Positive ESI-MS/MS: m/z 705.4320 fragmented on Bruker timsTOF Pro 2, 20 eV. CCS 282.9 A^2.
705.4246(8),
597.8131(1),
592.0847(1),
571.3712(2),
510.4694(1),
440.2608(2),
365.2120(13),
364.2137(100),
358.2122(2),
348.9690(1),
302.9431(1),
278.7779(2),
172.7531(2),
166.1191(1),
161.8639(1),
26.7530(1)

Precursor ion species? [2M+Na]+. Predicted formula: C19H27N5O. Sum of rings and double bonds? 9. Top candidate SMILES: CC(C)CN(C(=O)c1ncn(-c2ccccc2)n1)C1CCN(C)CC1.
